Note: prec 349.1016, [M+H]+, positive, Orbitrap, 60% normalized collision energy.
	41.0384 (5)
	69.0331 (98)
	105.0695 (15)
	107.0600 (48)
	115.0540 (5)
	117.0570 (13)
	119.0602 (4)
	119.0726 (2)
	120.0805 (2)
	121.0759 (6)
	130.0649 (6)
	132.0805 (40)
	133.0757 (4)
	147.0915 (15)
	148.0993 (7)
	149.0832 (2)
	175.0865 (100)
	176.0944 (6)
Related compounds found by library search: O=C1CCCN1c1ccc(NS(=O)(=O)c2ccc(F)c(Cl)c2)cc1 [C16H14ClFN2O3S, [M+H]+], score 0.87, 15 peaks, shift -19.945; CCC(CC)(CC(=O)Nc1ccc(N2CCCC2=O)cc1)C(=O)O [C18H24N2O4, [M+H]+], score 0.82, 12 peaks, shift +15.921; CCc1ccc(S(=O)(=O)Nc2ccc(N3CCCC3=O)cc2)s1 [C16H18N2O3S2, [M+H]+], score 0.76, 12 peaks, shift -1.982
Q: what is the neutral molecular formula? C17H17FN2O3S
Degrees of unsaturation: 10
Translate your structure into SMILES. Cc1cc(S(=O)(=O)Nc2ccc(N3CCCC3=O)cc2)ccc1F
